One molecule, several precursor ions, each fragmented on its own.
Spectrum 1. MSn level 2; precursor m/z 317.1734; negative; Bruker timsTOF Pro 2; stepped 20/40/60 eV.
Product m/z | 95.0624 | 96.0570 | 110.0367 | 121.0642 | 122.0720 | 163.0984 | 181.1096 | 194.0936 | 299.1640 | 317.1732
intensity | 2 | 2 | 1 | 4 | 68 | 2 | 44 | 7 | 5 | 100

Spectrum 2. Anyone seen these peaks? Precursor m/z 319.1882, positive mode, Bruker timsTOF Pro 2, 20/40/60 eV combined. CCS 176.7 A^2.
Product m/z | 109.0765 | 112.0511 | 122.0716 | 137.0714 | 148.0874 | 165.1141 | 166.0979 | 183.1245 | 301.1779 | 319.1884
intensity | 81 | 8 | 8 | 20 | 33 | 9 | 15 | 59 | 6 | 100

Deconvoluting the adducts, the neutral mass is 318.1807 from 317.1734 as [M-H]-; 318.1809 from 319.1882 as [M+H]+.
FORMULA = C15H22N6O2
FRAGMENTS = from the [M+H]+ precursor, 183.1245 C8H15N4O+; 166.0979 C8H12N3O+; 148.0874 C8H10N3+; 137.0714 C7H9N2O+; 109.0765 C6H9N2+
SMILES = Cc1cc(C)n(CC(=O)NCC2CCC(c3nc(C)n[nH]3)O2)n1
